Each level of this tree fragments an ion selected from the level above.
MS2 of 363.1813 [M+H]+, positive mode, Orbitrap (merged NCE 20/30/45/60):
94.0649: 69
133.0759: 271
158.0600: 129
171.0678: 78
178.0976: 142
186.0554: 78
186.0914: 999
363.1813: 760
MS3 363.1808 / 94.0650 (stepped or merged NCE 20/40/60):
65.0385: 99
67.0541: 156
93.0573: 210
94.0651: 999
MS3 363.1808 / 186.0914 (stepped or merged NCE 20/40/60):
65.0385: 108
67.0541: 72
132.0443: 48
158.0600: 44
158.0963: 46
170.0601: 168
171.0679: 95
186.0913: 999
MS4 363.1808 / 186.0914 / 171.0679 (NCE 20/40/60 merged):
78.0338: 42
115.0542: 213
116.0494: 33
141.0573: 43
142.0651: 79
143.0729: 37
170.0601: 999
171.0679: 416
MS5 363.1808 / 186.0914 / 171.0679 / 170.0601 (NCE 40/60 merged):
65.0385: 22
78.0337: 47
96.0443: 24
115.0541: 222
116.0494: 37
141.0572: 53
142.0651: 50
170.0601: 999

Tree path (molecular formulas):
C21H23N4O2+, minus C15H15N3O2 gives C6H8N+
C21H23N4O2+, minus C9H11N3O gives C12H12NO+, minus CH3 gives C11H9NO+, minus H gives C11H8NO+
1. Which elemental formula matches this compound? C21H22N4O2
2. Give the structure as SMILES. Cc1cc(C(=O)N2CCCC(c3nc4ccccc4o3)C2)nc(C2CC2)n1
